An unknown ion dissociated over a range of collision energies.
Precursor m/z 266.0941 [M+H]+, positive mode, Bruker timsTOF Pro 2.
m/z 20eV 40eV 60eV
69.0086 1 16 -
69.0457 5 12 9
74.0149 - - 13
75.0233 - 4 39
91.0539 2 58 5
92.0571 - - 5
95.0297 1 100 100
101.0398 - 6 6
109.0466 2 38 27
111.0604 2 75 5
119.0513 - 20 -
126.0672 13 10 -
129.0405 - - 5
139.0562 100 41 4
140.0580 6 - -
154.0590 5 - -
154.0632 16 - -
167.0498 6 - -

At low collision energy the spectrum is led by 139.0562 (C8H8FO+); at high energy, 95.0297 (C6H4F+) takes over.
Q: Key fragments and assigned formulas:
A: 139.0562 C8H8FO+; 111.0604 C7H8F+; 109.0466 C7H6F+; 95.0297 C6H4F+; 91.0539 C7H7+; 75.0233 C6H3+; 69.0086 C2HN2O+
Q: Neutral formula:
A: C12H12FN3O3
Q: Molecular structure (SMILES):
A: Cc1nonc1NC(=O)C(C)Oc1ccc(F)cc1
Q: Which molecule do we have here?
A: 2-(4-fluorophenoxy)-N-(4-methyl-1,2,5-oxadiazol-3-yl)propanamide
